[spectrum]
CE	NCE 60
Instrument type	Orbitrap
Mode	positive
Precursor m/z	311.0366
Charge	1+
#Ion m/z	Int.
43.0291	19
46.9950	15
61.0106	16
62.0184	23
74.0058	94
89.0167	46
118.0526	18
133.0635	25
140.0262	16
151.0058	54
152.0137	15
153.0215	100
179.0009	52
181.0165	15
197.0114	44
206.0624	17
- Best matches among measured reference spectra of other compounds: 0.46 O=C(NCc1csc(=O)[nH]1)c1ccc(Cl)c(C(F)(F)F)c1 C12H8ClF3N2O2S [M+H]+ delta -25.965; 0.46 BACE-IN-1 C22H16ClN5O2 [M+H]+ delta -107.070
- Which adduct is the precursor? [M+H]+
- What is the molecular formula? C12H11ClN4O2S
- Assigned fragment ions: 140.0262 C7H7ClN+; 46.9950 CH3S+
- The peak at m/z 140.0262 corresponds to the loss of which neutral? C5H5N3O2S
- Write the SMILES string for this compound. c1(-c2n[nH]c(SC)nc2=O)cc(Cl)ccc1NC(C)=O
